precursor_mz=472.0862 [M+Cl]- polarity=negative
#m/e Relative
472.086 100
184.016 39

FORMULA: C20H24ClN3O4S
SMILES: O=C(COc1ccc(Cl)cc1)NCCS(=O)(=O)N1CCN(c2ccccc2)CC1
INSTRUMENT: Orbitrap ID-X
COLLISION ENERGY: NCE 15%
